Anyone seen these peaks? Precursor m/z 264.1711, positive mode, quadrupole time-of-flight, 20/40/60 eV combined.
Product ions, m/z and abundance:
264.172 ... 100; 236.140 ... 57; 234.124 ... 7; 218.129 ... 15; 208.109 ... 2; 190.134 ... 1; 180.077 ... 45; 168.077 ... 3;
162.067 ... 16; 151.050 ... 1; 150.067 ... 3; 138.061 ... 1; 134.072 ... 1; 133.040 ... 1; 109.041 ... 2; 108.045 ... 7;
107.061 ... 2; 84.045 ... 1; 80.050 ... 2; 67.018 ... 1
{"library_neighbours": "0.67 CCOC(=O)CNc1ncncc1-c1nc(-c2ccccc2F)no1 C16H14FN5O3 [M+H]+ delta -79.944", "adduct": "[M+H]+", "formula": "C14H21N3O2", "precursor_ion": "C14H22N3O2+", "fragments": "236.140 C12H18N3O2+, 180.077 C8H10N3O2+, 162.067 C8H8N3O+", "smiles": "O(CC)C(=O)c1c(C)nc(N2CCC(C)C2)nc1C"}
